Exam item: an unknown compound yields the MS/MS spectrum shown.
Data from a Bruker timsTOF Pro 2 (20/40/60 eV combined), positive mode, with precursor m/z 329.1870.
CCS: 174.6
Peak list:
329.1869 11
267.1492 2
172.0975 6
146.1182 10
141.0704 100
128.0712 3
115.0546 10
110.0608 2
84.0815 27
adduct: [M+H]+
neutral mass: 328.1787
precursor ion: C19H25N2O3+
fragments: 146.1182 C7H16NO2+, 141.0704 C11H9+, 84.0815 C5H10N+
diagnostic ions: 84.0815 = tetrahydropyridinium (piperidine type)
formula: C19H24N2O3
rdbe: 9
groups: alcohol; urea; benzene ring; piperidine
smiles: O=C(NCc1cccc2ccccc12)N1CCCC(OCCO)C1
